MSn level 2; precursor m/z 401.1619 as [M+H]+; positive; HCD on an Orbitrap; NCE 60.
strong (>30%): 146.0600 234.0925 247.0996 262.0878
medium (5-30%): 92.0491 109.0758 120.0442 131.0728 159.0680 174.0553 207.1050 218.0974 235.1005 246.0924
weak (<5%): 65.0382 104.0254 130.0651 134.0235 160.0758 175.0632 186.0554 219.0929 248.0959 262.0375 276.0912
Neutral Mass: 400.1535
Precursor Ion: C23H21N4O3+
Formula: C23H20N4O3
Rdbe: 16
Groups: phenol, aniline nitrogen, nitro, benzene ring, pyridine
Smiles: Cc1ccnc(NC(c2ccccc2[N+](=O)[O-])c2ccc3ccc(C)nc3c2O)c1
Name: BoNT-IN-1
